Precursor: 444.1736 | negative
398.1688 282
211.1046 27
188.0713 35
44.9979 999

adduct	[M+HCOO]-
formula	C22H23F2N3O2
fragments	398.1688 C22H22F2N3O2-; 188.0713 C11H10NO2-
smiles	CN1CC(C(=O)N2CCCN(c3ccc(F)c(F)c3)CC2)c2ccccc2C1=O
instrument	Orbitrap ID-X
collision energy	NCE 15%
